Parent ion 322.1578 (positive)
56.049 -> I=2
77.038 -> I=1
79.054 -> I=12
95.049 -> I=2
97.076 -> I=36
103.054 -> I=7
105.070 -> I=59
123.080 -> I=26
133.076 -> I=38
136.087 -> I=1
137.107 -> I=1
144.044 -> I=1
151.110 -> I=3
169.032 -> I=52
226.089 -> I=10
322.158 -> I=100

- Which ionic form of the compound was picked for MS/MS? [M+H]+
- Neutral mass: 321.1511
- Possible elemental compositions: C16H23N3O2S (-1.8 ppm), C10H22F3N3O5 (-2.0 ppm), C14H17F2N7 (-2.6 ppm), C16H20F5N (-3.3 ppm); 15 CHNOPSFCl formulas within 5 ppm
- Which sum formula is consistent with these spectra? C16H23N3O2S
- What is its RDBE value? 7
- What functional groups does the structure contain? sulfonamide; benzene ring; pyrazole
- Structure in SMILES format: c1(C)ccc(S(=O)(=O)NCC(C)n2nc(C)cc2C)cc1C
- Identify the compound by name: N-[2-(3,5-Dimethyl-pyrazol-1-yl)-propyl]-3,4-dimethyl-benzenesulfonamide
- Instrument: Orbitrap ID-X
- Collision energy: stepped or merged NCE 20/30/60
